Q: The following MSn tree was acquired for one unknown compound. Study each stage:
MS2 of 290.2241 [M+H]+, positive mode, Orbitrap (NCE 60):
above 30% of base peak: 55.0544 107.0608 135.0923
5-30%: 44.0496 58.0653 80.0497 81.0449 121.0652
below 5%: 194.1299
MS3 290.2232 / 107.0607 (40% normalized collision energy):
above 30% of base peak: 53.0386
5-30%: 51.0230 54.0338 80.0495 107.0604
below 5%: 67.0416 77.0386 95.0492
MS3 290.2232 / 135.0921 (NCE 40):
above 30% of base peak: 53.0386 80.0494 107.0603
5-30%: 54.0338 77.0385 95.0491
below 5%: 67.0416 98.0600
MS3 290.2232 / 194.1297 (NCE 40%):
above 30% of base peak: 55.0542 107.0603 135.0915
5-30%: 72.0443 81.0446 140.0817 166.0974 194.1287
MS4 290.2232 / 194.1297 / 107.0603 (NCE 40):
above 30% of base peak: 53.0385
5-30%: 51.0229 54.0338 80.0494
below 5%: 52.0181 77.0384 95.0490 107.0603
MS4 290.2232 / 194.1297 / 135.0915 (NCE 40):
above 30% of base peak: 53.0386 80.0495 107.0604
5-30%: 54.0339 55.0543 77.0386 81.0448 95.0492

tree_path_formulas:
C17H28N3O+, minus C11H21NO gives C6H7N2+
C17H28N3O+, minus C9H17NO gives C8H11N2+
C17H28N3O+, minus C7H12 gives C10H16N3O+, minus C4H9NO gives C6H7N2+
C17H28N3O+, minus C7H12 gives C10H16N3O+, minus C2H5NO gives C8H11N2+
1. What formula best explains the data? C17H27N3O
2. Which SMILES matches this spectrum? CN(CC1CCCCC1)C(=O)Cn1cc(C2CCC2)cn1
